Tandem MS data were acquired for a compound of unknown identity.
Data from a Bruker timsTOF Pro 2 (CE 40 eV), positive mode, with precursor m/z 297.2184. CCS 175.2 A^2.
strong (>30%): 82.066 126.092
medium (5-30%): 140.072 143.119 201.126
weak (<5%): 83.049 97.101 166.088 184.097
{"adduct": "[M+H]+", "neutral_mass": "296.2100", "fragments": "140.072 C7H10NO2+, 126.092 C7H12NO+, 82.066 C5H8N+", "formula": "C16H28N2O3", "groups": "amide, piperidine", "smiles": "CC1CCCCC1OCC(=O)N1CCC(CC(N)=O)CC1"}
